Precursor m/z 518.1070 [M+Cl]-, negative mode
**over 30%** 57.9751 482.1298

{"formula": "C23H22FN5O4S", "neutral_losses": "ClH (hydrogen chloride) to 482.1298", "groups": "amide, methoxy, benzene ring, piperidine, aryl fluoride", "smiles": "COc1ccc(NC(=O)C2CCN(C(=O)c3nnc(C(=O)Nc4ccc(F)cc4)s3)CC2)cc1", "name": "1-{5-[(4-FLUOROPHENYL)CARBAMOYL]-1,3,4-THIADIAZOLE-2-CARBONYL}-N-(4-METHOXYPHENYL)PIPERIDINE-4-CARBOXAMIDE", "instrument": "Orbitrap ID-X", "collision_energy": "NCE 15"}
